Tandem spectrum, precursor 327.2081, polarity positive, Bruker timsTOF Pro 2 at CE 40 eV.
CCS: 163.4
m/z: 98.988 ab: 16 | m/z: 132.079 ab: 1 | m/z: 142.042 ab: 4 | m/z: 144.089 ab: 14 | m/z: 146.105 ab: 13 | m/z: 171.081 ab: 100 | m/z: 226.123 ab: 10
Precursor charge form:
[M+H-NH3]+
Monoisotopic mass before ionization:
343.2260
Candidate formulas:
C20H29N3O2 (+4.1 ppm), C17H33ClF3N (+5.9 ppm), C13H26FN9O (+8.6 ppm); 20 CHNOPSFCl formulas within 10 ppm
Empirical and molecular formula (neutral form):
C20H29N3O2
Assign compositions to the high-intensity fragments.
226.123 C15H16NO+, 171.081 C12H11O+, 144.089 C6H12N2O2+
Structure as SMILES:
CC1(C)CN(C(=O)c2ccc3c(c2)C(CN)CCC3)CC2(CNC2)O1
Identify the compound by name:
1-(7-{6,6-dimethyl-5-oxa-2,8-diazaspiro[3.5]nonane-8-carbonyl}-1,2,3,4-tetrahydronaphthalen-1-yl)methanamine
